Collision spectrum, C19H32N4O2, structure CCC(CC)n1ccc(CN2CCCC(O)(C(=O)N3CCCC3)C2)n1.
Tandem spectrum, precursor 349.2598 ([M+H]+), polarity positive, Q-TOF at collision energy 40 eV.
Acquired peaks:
mz,intensity,formula
81.0457,100,C4H5N2+
83.0613,3,C4H7N2+
95.0611,5,C5H7N2+
98.0609,2,C5H8NO+
109.0768,8,C6H9N2+
151.1238,81,C9H15N2+
250.1923,2,C14H24N3O+
349.2608,5,C19H33N4O2+
CCS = 187.6
